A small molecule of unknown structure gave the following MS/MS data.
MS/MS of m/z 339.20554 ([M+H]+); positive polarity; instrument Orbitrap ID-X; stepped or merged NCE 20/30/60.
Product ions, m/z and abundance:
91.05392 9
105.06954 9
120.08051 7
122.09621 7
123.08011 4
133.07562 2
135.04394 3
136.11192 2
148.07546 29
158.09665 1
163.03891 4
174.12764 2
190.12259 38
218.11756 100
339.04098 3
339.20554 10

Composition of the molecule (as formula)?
C21H26N2O2
Inferred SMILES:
Cc1cccc(NC(=O)CCCC(=O)Nc2cccc(C)c2C)c1C
